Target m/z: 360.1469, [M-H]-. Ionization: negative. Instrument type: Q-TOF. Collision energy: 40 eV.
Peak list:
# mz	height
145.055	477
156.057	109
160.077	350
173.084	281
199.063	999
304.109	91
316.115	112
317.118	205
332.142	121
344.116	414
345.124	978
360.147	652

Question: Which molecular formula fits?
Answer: C20H19N5O2
Question: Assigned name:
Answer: 3,3-dimethyl-N-[4-(3-methyl-1H-1,2,4-triazol-5-yl)phenyl]-2-oxo-2,3-dihydro-1H-indole-5-carboxamide
Question: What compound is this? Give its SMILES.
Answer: Cc1n[nH]c(-c2ccc(NC(=O)c3ccc4c(c3)C(C)(C)C(=O)N4)cc2)n1
